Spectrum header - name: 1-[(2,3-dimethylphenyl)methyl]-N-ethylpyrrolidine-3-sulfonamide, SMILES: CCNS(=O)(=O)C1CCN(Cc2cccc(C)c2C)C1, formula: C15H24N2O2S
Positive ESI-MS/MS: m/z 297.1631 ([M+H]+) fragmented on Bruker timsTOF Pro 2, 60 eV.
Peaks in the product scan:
peak_mz:119.0859 I:999 id:C9H11+
peak_mz:91.0546 I:976 id:C7H7+
peak_mz:77.0391 I:265 id:C6H5+
peak_mz:104.0622 I:252 id:C8H8+
peak_mz:117.0703 I:234 id:C9H9+
peak_mz:103.0545 I:226 id:C8H7+
peak_mz:115.0546 I:121 id:C9H7+
peak_mz:79.0546 I:94
Collision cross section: 171.0
